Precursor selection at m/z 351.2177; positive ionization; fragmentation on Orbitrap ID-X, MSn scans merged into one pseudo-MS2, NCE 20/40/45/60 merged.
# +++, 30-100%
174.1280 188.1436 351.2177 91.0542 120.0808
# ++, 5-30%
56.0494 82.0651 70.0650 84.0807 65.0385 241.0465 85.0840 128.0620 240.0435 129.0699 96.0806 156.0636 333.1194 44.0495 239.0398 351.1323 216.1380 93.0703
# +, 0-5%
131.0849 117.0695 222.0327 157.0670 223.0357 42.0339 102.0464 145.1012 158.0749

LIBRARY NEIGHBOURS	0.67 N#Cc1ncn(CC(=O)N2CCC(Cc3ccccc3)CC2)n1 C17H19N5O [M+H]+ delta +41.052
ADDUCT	[M+H-H2O]+
FORMULA	C21H28N4O2
FRAGMENTS	188.1436 C13H18N+, 174.1280 C12H16N+, 91.0542 C7H7+
SMILES	O=C(Cn1cc(CC2(O)CCC2)nn1)N1CCC(Cc2ccccc2)CC1
